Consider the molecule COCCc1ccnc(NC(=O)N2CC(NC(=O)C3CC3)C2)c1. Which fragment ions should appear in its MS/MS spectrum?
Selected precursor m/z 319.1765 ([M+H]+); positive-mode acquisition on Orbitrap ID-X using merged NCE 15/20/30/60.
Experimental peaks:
high [over 30%] | 141.102 [C7H13N2O+] / 147.055 [C8H7N2O+] / 179.082 [C9H11N2O2+] / 319.176 [C16H23N4O3+]
mid [5 to 30%] | 166.084 / 122.060 [C7H8NO+] / 248.103 [C12H14N3O3+] / 109.039 [C5H5N2O+] / 69.033 [C4H5O+] / 74.060 / 42.034 [C2H4N+] / 72.080 [C4H10N+] / 206.129 [C11H16N3O+] / 155.045 / 161.120
